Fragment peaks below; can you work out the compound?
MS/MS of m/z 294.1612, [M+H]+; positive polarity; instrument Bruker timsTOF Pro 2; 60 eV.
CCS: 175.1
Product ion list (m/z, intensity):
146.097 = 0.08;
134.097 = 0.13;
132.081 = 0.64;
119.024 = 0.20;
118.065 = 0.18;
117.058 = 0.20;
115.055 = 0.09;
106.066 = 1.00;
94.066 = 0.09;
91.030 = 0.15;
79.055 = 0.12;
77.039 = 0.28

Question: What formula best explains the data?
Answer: C18H19N3O
Question: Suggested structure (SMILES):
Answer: CCC1(CC)CN(C(=O)c2cc(C#N)c[nH]2)c2ccccc21
